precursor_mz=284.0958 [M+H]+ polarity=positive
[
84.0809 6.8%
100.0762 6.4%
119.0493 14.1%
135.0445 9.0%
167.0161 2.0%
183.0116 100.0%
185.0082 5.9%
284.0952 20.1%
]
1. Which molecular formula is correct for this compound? C13H17NO4S
2. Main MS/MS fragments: 183.0116 C8H7O3S+, 119.0493 C8H7O+, 100.0762 C5H10NO+, 84.0809 C5H10N+
3. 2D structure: O1CCc2cc(S(=O)(=O)N3CCOC(C)C3)ccc21
4. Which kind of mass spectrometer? Bruker timsTOF Pro 2
5. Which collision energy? 20 eV
6. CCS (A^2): 160.2
